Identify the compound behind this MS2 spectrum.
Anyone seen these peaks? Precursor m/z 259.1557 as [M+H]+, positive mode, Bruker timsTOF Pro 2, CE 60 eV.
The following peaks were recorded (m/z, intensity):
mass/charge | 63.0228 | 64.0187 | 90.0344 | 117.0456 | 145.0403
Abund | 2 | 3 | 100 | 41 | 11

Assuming [M+H]+, subtracting the adduct gives 259.1557 - 1.0073 = 258.1484 Da for the neutral.
Candidate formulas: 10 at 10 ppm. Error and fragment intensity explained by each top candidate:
C14H18N4O +1.4 ppm, 100%
C11H19FN4O2 -3.0 ppm, 100%
C7H15FN10 +7.4 ppm, 67%
Result: C14H18N4O (+1.4 ppm, RDBE 8). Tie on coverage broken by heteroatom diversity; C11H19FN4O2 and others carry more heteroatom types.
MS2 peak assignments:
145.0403 C8H5N2O+, loss of C6H14N2
117.0456 C7H5N2+, loss of C7H14N2O
64.0187 C4H2N+, loss of C10H17N3O
Fragment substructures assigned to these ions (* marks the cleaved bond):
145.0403 *C(=O)c1cccc2cn[nH]c12
117.0456 *c1cccc2cn[nH]c12
It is 7-(2,4-dimethylpiperazine-1-carbonyl)-1H-indazole, C14H18N4O; SMILES string CC1CN(C)CCN1C(=O)c1cccc2cn[nH]c12.
